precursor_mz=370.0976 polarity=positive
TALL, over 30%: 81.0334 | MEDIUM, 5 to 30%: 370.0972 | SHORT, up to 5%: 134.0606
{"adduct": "[M+H]+", "formula": "C17H15N5O3S", "groups": "methoxy; thioether; benzene ring; furan", "smiles": "c1cc(-c2nc(CSc3nncn3Cc3ccco3)no2)ccc1OC", "instrument": "Bruker timsTOF Pro 2", "collision_energy": "stepped 20/40/60 eV", "ccs": "187.0"}
